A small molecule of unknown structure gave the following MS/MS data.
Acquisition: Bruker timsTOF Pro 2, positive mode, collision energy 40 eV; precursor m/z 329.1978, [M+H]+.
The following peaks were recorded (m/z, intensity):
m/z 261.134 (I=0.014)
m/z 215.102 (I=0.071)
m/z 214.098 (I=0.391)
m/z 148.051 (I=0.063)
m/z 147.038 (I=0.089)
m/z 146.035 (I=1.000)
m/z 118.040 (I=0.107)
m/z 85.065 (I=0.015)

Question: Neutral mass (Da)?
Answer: 328.1899
Question: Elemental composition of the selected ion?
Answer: C18H25N4O2+
Question: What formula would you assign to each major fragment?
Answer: 214.098 C12H12N3O+; 146.035 C7H4N3O+; 118.040 C6H4N3+
Question: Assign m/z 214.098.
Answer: C12H12N3O+
Question: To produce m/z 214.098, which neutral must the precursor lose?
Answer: C6H13NO
Question: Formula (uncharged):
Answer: C18H24N4O2
Question: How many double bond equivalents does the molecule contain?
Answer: 9
Question: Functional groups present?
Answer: amide, methoxy, pyridine, pyrazole
Question: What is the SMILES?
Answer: COC1CC(N(C)C(=O)c2cnc3c(cnn3C3CCCC3)c2)C1
